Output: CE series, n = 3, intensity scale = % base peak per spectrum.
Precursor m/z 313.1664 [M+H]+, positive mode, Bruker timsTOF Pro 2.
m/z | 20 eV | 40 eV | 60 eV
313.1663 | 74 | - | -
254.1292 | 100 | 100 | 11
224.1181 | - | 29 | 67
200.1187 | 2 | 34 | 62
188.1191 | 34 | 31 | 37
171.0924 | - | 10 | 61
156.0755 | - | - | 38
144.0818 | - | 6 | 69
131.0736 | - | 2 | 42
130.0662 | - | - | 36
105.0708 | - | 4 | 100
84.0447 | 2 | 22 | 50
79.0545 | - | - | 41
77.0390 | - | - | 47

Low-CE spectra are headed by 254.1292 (C15H16N3O+); high-CE spectra are headed by 105.0708 (C8H9+).
FORMULA: C17H20N4O2
SMILES: CC(=O)N1CC(C(=O)Nc2cc(-c3cc(C)cc(C)c3)n[nH]2)C1
